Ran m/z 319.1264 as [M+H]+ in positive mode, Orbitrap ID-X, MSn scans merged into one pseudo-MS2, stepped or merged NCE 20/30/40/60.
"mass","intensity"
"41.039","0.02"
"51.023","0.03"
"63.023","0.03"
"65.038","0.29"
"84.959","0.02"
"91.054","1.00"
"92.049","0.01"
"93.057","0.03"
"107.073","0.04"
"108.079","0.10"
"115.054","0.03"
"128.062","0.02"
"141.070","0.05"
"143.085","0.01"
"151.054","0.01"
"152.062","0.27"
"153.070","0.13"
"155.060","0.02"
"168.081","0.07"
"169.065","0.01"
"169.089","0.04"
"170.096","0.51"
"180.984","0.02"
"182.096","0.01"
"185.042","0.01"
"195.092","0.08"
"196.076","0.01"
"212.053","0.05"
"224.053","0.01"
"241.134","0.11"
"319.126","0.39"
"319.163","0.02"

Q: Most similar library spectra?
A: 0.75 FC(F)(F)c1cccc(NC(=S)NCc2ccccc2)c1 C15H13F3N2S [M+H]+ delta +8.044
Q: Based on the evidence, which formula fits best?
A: C20H18N2S
Q: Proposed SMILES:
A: S=C(NCc1ccccc1)Nc1ccc(-c2ccccc2)cc1
Q: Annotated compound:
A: 1-benzyl-3-(biphenyl-4-yl)thiourea
